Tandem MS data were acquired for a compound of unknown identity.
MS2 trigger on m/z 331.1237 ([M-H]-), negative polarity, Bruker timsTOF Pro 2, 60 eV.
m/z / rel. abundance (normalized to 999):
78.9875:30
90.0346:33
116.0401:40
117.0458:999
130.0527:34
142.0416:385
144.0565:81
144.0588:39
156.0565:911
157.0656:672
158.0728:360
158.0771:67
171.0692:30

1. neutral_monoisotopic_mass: 332.1307
2. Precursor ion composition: C16H19N4O2S-
3. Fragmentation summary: 171.0692 C9H7N4-; 158.0728 C9H8N3-; 156.0565 C9H6N3-; 144.0565 C8H6N3-; 142.0416 C8H4N3-; 130.0527 C8H6N2-; 78.9875 CH3O2S-
4. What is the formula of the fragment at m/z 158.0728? C9H8N3-
5. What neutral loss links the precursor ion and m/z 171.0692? C7H12O2S
6. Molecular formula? C16H20N4O2S
7. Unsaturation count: 9
8. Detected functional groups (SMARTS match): tertiary amine; aniline nitrogen; benzene ring; pyrimidine
9. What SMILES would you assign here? C=CCN(Cc1nc(N)c2ccccc2n1)C1CCS(=O)(=O)C1
